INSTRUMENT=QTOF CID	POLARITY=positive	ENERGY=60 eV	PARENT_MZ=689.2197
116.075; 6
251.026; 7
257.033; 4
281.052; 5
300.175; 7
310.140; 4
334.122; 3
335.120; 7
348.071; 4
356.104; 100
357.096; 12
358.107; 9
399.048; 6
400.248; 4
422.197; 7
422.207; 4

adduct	[2M+Na]+
formula	C16H19N3O3S
groups	amide; sulfonamide; benzene ring; pyridine; piperazine
smiles	CCS(=O)(=O)N1CCN(C(=O)c2nccc3ccccc23)CC1
